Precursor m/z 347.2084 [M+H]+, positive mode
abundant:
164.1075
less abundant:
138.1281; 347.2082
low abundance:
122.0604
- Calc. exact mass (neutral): 346.2005
- Formulas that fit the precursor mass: C18H26N4O3 (+1.8 ppm), C17H30O7 (+5.7 ppm), C16H25F3N4O (+8.9 ppm); 28 CHNOPSFCl formulas within 10 ppm
- Empirical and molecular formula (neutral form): C18H26N4O3
- What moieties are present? amide, pyrazole
- Output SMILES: C1OCC(Oc2cnn(C)c2)C1NC(=O)c1cc(C)n(C(C)C)c1C
- MS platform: Bruker timsTOF Pro 2
- CE: 20 eV
- CCS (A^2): 182.2
